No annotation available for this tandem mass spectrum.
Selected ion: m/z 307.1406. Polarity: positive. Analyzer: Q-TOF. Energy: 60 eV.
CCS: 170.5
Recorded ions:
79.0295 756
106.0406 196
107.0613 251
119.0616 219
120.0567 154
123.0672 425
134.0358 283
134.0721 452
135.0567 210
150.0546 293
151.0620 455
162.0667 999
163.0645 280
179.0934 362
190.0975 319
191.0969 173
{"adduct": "[M+H]+", "formula": "C14H18N4O4", "smiles": "CCn1c(=O)n(CC)c2nc(NC(=O)CCC(=O)O)ccc21"}
